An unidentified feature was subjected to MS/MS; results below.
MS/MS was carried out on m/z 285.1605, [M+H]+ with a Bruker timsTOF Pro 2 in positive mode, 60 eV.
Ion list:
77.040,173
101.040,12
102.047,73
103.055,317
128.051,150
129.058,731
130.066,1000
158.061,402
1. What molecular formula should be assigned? C17H20N2O2
2. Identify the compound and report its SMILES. C1CC(CO)CC(C)N1C(=O)c1cccc2ncccc12
